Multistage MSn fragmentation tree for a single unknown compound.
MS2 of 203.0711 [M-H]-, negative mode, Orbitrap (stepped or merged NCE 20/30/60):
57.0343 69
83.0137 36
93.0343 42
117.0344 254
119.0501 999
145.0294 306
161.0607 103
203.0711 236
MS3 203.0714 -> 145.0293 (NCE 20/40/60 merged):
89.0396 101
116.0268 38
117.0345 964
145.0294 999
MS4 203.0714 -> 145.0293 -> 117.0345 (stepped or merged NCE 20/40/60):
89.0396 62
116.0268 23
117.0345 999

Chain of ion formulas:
C12H11O3- -(C3H6O)-> C9H5O2- -(CO)-> C8H5O-
- Which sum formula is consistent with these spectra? C12H12O3
- 2D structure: CC(=O)C=C(O)C=Cc1ccc(O)cc1
